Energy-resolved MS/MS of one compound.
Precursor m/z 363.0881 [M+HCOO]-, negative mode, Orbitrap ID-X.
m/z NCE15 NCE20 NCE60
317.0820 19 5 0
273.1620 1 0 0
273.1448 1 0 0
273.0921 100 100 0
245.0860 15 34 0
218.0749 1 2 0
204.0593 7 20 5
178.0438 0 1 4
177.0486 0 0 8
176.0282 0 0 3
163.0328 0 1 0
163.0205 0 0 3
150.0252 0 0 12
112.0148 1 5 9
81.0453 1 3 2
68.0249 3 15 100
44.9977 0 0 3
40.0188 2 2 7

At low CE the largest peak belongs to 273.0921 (C12H13N6S-); by high CE, 68.0249 (C2H2N3-) is largest.
{"formula": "C13H14N6O2S", "smiles": "CCc1cc2c(NCCn3cc(C(=O)O)nn3)ncnc2s1"}
